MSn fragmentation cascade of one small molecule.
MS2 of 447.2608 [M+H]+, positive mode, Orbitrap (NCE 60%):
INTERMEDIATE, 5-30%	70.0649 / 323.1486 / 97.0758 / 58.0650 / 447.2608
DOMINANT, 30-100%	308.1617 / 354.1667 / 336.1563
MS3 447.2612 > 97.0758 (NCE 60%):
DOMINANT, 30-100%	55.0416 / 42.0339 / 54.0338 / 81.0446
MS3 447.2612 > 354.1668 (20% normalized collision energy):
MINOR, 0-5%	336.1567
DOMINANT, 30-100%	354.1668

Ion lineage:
C24H31N8O+ -(C19H22N6O)-> C5H9N2+
Q: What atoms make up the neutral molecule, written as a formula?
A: C24H30N8O
Q: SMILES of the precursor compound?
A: CN1CCN(c2ccc(Nc3ncc4cc5n(c4n3)C3(CCCCC3)CNC5=O)nc2)CC1
Q: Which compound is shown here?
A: Trilaciclib
